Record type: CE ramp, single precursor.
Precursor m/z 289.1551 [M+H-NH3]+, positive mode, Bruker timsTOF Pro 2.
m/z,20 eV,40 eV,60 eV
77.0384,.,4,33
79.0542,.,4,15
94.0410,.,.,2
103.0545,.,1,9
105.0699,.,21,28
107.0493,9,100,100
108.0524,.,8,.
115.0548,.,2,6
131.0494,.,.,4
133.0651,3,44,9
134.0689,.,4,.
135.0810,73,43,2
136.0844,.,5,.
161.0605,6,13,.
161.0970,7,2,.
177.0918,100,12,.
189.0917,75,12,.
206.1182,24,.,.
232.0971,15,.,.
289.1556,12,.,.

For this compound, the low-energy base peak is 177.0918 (C11H13O2+) and the high-energy base peak is 107.0493 (C7H7O+).
What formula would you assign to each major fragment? 232.0971 C13H14NO3+, 206.1182 C12H16NO2+, 189.0917 C12H13O2+, 177.0918 C11H13O2+, 161.0605 C10H9O2+, 135.0810 C9H11O+, 133.0651 C9H9O+, 107.0493 C7H7O+
Which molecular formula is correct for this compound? C16H23N3O3
Annotated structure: CCOc1ccc(CC(CNC(=O)NC2CC2)C(N)=O)cc1
